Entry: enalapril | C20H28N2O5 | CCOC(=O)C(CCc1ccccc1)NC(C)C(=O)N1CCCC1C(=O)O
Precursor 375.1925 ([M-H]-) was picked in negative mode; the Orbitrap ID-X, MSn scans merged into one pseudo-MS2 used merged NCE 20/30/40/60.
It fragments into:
+++, >30%: 95.0373 [C5H5NO-], 114.0556 [C5H8NO2-], 126.0918 [C7H12NO-], 186.0916 [C12H12NO-], 375.1910 [C20H27N2O5-] | ++, 5-30%: 55.0186 [C3H3O-], 91.0547 [C7H7-], 170.0814 [C8H12NO3-]
